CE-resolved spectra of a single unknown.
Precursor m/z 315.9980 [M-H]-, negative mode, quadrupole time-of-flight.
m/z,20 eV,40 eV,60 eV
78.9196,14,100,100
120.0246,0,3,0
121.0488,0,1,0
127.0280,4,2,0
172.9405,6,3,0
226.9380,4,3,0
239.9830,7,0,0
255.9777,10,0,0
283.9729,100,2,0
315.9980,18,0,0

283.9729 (C11H8BrFNO2-) is most intense at low collision energy but is overtaken by 78.9196 (Br-) at high collision energy.
Q: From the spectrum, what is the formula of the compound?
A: C12H13BrFNO3
Q: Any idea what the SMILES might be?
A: CCC(NC(=O)c1ccc(F)c(Br)c1)C(=O)OC
